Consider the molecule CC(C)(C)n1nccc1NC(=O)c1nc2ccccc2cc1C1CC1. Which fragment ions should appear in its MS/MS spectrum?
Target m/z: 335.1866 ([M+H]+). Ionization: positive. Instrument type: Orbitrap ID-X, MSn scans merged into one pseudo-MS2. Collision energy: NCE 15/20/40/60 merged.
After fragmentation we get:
MZ	115.054	128.049	139.054	140.049	140.062	166.065	167.073	168.081	186.091	196.076	214.086	279.124
I	3	3	7	2	3	19	73	100	5	2	5	9
assignment	-	C9H6N+	C11H7+	C10H6N+	C11H8+	C12H8N+	C12H9N+	C12H10N+	-	C13H10NO+	-	C16H15N4O+
